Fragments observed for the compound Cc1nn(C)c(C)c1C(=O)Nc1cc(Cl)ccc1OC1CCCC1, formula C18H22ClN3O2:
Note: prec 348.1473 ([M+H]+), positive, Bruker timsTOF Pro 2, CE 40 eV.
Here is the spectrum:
**Dominant, >30%** 280.085 262.075 137.071 111.092
**Intermediate, 5-30%** 348.147 279.077 227.082 170.001 142.006 110.084
**Minor, <5%** 114.011 109.076
CCS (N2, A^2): 189.2
